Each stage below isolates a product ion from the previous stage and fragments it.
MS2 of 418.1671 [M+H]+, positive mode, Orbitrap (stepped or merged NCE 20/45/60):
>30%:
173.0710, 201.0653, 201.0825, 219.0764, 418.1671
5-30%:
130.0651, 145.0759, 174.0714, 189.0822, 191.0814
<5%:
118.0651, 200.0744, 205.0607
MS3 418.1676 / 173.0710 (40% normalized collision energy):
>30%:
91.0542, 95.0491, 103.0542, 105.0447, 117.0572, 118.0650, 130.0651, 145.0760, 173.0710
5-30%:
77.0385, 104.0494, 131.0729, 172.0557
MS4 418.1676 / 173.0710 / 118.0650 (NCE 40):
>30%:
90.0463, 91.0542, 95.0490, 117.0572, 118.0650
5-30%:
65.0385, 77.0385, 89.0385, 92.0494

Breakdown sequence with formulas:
C23H21FN5O2+, minus C13H12FN3O gives C10H9N2O+, minus C2HNO gives C8H8N+
Determine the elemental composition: C23H20FN5O2
Resolved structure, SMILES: Cc1c[nH]c(=O)n1-c1cccc(C(=O)N2CCc3c(ncn3-c3ccc(F)cc3)C2)c1
